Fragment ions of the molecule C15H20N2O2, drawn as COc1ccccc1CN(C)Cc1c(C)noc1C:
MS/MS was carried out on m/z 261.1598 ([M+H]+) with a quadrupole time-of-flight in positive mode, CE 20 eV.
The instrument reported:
68.050, 0.02 <C4H6N+> | 91.055, 0.11 <C7H7+> | 93.071, 0.04 <C7H9+> | 110.061, 0.19 <C6H8NO+> | 121.065, 1.00 <C8H9O+> | 152.108, 0.07 <C9H14NO+> | 261.161, 0.05 <C15H21N2O2+>
